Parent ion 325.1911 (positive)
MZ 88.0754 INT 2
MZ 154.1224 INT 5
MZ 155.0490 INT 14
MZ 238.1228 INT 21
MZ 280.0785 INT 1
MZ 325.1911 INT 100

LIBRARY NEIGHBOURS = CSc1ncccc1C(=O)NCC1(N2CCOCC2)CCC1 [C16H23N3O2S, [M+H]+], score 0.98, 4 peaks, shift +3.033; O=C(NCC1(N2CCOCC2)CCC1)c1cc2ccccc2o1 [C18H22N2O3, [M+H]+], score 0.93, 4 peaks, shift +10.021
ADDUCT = [M+H]+
NEUTRAL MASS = 324.1838
FORMULA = C20H24N2O2
SMILES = O=C(NCC1(N2CCOCC2)CCC1)c1cccc2ccccc12
INSTRUMENT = Orbitrap ID-X
COLLISION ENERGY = 20% (normalized)
